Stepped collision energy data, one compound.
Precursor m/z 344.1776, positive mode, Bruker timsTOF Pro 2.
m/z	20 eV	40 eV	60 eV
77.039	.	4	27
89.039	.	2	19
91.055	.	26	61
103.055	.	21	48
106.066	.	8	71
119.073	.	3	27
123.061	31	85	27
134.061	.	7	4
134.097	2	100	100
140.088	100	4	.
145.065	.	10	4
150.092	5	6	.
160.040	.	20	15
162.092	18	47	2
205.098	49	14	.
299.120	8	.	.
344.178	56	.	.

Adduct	[M+H]+
Fragments	205.098 C11H13N2O2+, 160.040 C9H6NO2+, 140.088 C8H11FN+, 123.061 C8H8F+, 119.073 C8H9N+, 103.055 C8H7+, 91.055 C7H7+, 89.039 C7H5+
Formula	C19H22FN3O2
Name	N-ethyl-4-[({[2-(3-fluorophenyl)ethyl]carbamoyl}amino)methyl]benzamide
Smiles	CCNC(=O)c1ccc(CNC(=O)NCCc2cccc(F)c2)cc1
